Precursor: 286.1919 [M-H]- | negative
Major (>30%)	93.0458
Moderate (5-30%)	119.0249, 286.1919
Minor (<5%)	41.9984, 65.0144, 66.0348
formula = C17H25N3O
precursor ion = C17H24N3O-
fragments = 119.0249 C6H3N2O-, 93.0458 C5H5N2-, 66.0348 C4H4N-
diagnostic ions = 41.9984 = cyanate
groups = urea, pyridine, pyrrolidine
smiles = O=C(Nc1ccncc1)N1CCCC1CC1CCCCC1
instrument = Orbitrap ID-X, MSn scans merged into one pseudo-MS2
collision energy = stepped or merged NCE 20/40/45/60
